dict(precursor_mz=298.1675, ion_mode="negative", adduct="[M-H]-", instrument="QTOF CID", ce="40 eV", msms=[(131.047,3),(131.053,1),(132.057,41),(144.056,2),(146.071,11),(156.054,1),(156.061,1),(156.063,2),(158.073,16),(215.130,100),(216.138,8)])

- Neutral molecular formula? C16H21N5O
- Detected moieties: aniline nitrogen, urea, benzene ring, imidazole
- Canonical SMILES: O=C(NC1CC1)N1CCCN(c2nc3ccccc3[nH]2)CC1
- Which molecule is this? 4-(1H-1,3-benzodiazol-2-yl)-N-cyclopropyl-1,4-diazepane-1-carboxamide
